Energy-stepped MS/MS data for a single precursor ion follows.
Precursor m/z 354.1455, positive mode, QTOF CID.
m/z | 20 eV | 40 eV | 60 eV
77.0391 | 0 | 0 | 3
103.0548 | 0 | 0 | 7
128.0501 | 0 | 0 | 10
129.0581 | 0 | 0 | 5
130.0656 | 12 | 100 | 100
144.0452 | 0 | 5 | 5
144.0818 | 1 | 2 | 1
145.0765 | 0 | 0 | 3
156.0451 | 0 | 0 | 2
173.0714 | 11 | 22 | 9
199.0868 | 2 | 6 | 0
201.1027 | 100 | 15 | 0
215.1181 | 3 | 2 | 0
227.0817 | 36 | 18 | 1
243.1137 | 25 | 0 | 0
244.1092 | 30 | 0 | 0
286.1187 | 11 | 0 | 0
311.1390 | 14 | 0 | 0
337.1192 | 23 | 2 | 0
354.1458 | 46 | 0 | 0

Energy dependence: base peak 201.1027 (C12H13N2O+) at low CE -> 130.0656 (C9H8N+) at high CE.
- Adduct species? [M+H]+
- Key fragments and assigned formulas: 337.1192 C19H17N2O4+, 311.1390 C18H19N2O3+, 286.1187 C15H16N3O3+, 244.1092 C13H14N3O2+, 243.1137 C14H15N2O2+, 227.0817 C13H11N2O2+, 201.1027 C12H13N2O+, 173.0714 C10H9N2O+
- What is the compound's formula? C19H19N3O4
- Proposed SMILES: NC(=O)c1cn(CC(=O)N2CCOCC2c2ccco2)c2ccccc12
